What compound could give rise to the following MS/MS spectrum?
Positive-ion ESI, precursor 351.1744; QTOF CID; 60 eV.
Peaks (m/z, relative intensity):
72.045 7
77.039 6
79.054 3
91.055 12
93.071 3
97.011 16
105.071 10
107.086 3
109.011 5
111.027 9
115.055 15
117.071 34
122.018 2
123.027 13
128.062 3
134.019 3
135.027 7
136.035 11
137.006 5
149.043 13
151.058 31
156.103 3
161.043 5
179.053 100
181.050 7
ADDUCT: [M+H]+
NEUTRAL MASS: 350.1664
PRECURSOR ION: C18H27N2O3S+
FRAGMENTS: 179.053 C10H11OS+; 151.058 C9H11S+; 149.043 C9H9S+; 136.035 C8H8S+; 135.027 C8H7S+; 123.027 C7H7S+; 111.027 C6H7S+; 97.011 C5H5S+
FORMULA: C18H26N2O3S
RDBE: 7
GROUPS: amide; thiophene
SMILES: CC1CCc2c(C(=O)NCC3CCC(C(=O)N(C)C)O3)csc2C1
